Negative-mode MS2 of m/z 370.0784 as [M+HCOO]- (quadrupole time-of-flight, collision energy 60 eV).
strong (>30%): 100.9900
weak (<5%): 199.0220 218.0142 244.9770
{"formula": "C12H15ClF3N3O2", "fragments": "100.9900 C3H2ClN2-", "smiles": "O=C(Cn1cc(Cl)cn1)N1CCC(CO)(C(F)(F)F)CC1", "name": "2-(4-chloro-1H-pyrazol-1-yl)-1-[4-(hydroxymethyl)-4-(trifluoromethyl)piperidin-1-yl]ethan-1-one"}
